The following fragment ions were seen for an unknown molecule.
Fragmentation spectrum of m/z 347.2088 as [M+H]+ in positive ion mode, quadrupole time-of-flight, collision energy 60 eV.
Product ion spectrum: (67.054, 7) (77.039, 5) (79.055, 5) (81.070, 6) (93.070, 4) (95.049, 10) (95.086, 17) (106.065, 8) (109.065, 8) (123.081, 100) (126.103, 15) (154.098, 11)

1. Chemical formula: C18H26N4O3
2. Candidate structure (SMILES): CCCc1n[nH]c(C2CN(C(=O)C(C)c3cc(C)oc3C)CCO2)n1
3. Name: 2-(2,5-dimethylfuran-3-yl)-1-[2-(3-propyl-1H-1,2,4-triazol-5-yl)morpholin-4-yl]propan-1-one
